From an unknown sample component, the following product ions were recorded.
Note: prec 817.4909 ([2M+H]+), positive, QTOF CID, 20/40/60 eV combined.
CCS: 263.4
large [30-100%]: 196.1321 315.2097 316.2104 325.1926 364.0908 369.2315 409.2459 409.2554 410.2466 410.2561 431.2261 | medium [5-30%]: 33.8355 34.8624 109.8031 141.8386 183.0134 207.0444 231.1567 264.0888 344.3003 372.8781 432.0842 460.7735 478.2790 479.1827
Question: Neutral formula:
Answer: C25H32N2O3
Question: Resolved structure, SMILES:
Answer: CC(C)(C)C(=O)N1CCC(C(=O)NCc2ccc(COc3ccccc3)cc2)CC1
Question: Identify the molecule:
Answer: 1-(2,2-dimethylpropanoyl)-N-{[4-(phenoxymethyl)phenyl]methyl}piperidine-4-carboxamide
